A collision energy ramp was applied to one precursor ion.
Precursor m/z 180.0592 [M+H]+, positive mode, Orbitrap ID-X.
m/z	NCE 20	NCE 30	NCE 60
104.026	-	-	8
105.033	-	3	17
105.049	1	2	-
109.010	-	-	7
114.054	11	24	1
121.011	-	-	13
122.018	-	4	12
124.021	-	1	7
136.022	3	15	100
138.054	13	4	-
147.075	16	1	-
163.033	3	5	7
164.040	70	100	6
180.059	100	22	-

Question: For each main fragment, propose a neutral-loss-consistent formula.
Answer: 164.040 C8H8N2S+
Question: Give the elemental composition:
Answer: C8H9N3S
Question: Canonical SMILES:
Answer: Cn1c(=NN)sc2ccccc21
Question: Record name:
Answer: Besthorn's hydrazone
